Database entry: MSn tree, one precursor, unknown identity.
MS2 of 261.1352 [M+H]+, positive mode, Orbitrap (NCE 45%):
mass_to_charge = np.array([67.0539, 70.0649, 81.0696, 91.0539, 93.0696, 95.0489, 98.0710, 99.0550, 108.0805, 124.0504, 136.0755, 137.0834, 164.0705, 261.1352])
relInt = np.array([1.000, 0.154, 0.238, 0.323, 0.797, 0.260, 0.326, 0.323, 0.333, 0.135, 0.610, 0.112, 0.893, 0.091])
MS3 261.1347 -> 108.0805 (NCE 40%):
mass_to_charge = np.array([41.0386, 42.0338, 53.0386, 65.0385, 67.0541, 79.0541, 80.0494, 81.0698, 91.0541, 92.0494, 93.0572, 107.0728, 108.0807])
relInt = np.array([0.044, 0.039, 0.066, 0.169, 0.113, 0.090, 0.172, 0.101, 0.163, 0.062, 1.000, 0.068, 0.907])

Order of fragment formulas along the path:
C13H17N4O2+ -(C6H7N3O2)-> C7H10N+
1. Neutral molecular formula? C13H16N4O2
2. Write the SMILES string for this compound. CC(C)c1cc(C(=O)Nc2ccnn2C)cc(=O)[nH]1
